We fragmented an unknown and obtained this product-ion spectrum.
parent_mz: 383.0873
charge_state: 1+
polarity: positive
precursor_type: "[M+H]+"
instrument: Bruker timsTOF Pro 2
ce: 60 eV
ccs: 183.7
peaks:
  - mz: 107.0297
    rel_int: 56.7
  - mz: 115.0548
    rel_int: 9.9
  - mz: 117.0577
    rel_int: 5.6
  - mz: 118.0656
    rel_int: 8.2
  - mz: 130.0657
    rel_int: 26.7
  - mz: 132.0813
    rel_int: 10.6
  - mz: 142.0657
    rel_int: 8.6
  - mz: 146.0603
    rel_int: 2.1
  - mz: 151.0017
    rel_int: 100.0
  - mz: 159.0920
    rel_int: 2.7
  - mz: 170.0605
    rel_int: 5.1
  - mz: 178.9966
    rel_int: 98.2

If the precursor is [M+H]+, then M = 383.0873 - 1.0073 = 382.0800 Da.
186 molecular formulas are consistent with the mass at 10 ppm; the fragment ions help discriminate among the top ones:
C17H16F2N2O4S +0.4 ppm, 100%
C10H16FN6O7P -0.5 ppm, 100%
C10H16F2N8O2S2 -1.4 ppm, 100%
C13H15FN8OS2 +1.6 ppm, 100%
C20H15FN2O3S +3.4 ppm, 100%
The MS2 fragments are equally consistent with C20H15FN2O3S and with C17H16F2N2O4S; C20H15FN2O3S is the formula (+3.4 ppm, RDBE 14).
Main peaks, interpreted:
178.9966 C9H4FOS+, loss of C11H12N2O2
170.0605 C11H8NO+, loss of C9H8FNO2S
151.0017 C8H4FS+, loss of C12H12N2O3
142.0657 C10H8N+, loss of C10H8FNO3S
132.0813 C9H10N+, loss of C11H6FNO3S
130.0657 C9H8N+, loss of C11H8FNO3S; indolylmethyl (quinolinium)
118.0656 C8H8N+, loss of C12H8FNO3S
117.0577 C8H7N+, loss of C12H9FNO3S
The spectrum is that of (2S)-2-[(5-fluoro-1-benzothiophen-2-yl)formamido]-3-(1H-indol-3-yl)propanoic acid, C20H15FN2O3S, SMILES c12ccccc1c(CC(NC(=O)c1cc3cc(F)ccc3s1)C(=O)O)c[nH]2.
